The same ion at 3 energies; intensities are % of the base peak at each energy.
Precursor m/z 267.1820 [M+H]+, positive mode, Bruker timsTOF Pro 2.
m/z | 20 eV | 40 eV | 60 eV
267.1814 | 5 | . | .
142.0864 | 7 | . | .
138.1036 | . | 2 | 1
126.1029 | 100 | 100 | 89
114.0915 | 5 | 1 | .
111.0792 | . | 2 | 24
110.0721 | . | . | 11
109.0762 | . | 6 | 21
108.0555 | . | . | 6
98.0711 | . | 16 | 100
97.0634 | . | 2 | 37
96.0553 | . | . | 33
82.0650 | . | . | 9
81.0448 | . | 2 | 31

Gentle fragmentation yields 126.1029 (C6H12N3+) as the main ion, while stronger fragmentation makes 98.0711 (C4H8N3+) the main ion.
Q: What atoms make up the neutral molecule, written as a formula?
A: C13H22N4O2
Q: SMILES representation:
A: CCc1[nH]nc(NC(=O)CNC(=O)C(C)(C)C)c1C
